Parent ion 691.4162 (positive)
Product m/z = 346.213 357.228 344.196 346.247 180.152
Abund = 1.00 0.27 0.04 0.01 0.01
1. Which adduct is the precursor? [2M+H]+
2. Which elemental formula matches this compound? C19H27N3O3
3. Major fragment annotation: 346.213 C19H28N3O3+, 344.196 C19H26N3O3+
4. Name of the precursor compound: 2-(3-hydroxy-1-{3-[(pyrrolidin-1-yl)methyl]benzoyl}piperidin-3-yl)acetamide
5. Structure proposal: NC(=O)CC1(O)CCCN(C(=O)c2cccc(CN3CCCC3)c2)C1
6. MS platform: Bruker timsTOF Pro 2
7. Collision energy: 20 eV
8. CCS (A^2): 252.5
